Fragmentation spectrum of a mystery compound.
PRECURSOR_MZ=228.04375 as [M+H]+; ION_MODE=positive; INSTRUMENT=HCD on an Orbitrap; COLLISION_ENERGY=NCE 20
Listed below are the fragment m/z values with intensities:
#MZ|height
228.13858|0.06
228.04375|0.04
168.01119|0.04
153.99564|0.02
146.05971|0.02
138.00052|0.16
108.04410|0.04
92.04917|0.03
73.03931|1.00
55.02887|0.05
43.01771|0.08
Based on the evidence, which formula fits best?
C8H9N3O3S
Predicted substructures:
amide, nitro, thioether, benzene ring
Suggested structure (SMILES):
NNC(=O)CSc1ccccc1[N+](=O)[O-]
